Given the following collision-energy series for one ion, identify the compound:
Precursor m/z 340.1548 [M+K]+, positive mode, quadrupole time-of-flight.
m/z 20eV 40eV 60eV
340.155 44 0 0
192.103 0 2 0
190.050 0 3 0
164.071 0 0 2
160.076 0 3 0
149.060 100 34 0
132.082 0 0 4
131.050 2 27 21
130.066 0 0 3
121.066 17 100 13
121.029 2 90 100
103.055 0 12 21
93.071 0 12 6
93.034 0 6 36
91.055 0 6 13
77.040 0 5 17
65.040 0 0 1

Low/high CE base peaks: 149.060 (C7H12KN+) / 121.029 (C5H8KN+).
FRAGMENTS: 149.060 C7H12KN+, 121.029 C5H8KN+, 93.071 C7H9+, 91.055 C7H7+, 77.040 C6H5+
FORMULA: C16H23N5O
SMILES: OCC1CCCCN(Cc2cn(Cc3cccnc3)nn2)C1
NAME: [1-({1-[(pyridin-3-yl)methyl]-1H-1,2,3-triazol-4-yl}methyl)azepan-3-yl]methanol
